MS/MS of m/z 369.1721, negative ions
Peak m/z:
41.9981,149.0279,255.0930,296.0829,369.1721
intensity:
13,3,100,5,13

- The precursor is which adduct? [M-H]-
- Neutral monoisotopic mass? 370.1805
- Candidate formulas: C19H27FO6 (+0.6 ppm), C20H23FN4O2 (-3.0 ppm), C22H27ClN2O (-4.9 ppm); 35 CHNOPSFCl formulas within 5 ppm
- Based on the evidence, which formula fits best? C20H23FN4O2
- What's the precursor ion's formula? C20H22FN4O2-
- Which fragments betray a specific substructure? 41.9981 = cyanate
- Chemical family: Organoheterocyclic compounds > Indoles and derivatives > Indolines
- Annotated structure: CCNCCNC(=O)c1c(C)[nH]c(C=C2C(=O)Nc3ccc(F)cc32)c1C
- Give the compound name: N-Desethyl Sunitinib
- Instrument: Orbitrap ID-X
- Energy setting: 45% (normalized)
